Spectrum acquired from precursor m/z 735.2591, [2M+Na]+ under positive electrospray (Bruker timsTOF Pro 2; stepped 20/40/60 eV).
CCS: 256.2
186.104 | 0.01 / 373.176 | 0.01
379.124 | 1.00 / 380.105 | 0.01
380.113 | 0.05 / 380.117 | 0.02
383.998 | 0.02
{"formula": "C17H19F3N2O3", "precursor_ion": "C34H38F6N4NaO6+"}
